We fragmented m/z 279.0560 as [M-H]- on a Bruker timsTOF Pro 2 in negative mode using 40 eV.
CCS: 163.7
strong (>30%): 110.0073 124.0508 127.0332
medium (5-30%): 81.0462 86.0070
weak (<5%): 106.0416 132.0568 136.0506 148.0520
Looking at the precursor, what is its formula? C11H11N4O3S-. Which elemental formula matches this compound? C11H12N4O3S. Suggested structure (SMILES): Cc1cc(C(=O)NCCc2nc(C(=O)O)cs2)n[nH]1.
